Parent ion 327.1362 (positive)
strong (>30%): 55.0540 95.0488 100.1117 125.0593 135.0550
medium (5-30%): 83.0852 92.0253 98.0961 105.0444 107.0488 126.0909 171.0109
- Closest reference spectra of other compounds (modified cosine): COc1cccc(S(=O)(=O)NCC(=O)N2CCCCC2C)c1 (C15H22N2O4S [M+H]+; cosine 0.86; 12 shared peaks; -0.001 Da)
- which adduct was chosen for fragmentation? [M+H]+
- Which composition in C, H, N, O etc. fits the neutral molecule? C15H22N2O4S
- Major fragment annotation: 126.0909 C7H12NO+; 107.0488 C7H7O+; 100.1117 C6H14N+; 98.0961 C6H12N+; 95.0488 C6H7O+; 92.0253 C6H4O+; 83.0852 C6H11+; 55.0540 C4H7+
- Elucidated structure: COc1cccc(S(=O)(=O)NCC(=O)N2CCCCCC2)c1
- Instrument: Orbitrap ID-X
- Which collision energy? NCE 60
